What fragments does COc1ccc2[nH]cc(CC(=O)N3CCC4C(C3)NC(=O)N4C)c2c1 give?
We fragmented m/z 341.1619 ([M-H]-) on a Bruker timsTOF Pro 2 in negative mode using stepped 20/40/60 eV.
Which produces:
mz_array = np.array([144.0447, 144.1010, 326.1388, 341.1617])
intensity_array = np.array([9, 3, 17, 100])
ann = ["C9H6NO-", "", "C17H18N4O3-", "C18H21N4O3-"]
